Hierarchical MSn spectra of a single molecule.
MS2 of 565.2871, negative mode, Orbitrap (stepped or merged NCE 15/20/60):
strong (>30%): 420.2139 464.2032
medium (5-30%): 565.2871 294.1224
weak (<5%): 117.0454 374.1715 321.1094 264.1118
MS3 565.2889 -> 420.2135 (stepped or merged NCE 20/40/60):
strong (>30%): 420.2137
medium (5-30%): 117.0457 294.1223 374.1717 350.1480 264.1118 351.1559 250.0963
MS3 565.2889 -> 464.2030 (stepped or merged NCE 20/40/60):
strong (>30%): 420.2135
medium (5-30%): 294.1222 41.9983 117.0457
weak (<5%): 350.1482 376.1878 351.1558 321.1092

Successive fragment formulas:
C28H37N8O5- -(C6H11NO3)-> C22H26N7O2-
C28H37N8O5- -(C5H11NO)-> C23H26N7O4-
{"adduct": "[M-H]-", "formula": "C28H38N8O5", "name": "HDACs/mTOR Inhibitor 1", "smiles": "CC1CN(C(=O)Nc2ccc(-c3nc(N4CCOCC4)c4cnn(CCCCCCC(=O)NO)c4n3)cc2)CCO1"}
